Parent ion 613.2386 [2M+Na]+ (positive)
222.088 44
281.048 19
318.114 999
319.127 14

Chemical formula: C15H21NO3S
Resolved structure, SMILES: Cc1ccc(CCCC(=O)N2CCC(C)(C(=O)O)C2)s1
MS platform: Bruker timsTOF Pro 2
Collision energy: 60 eV
Collision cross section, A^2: 287.5
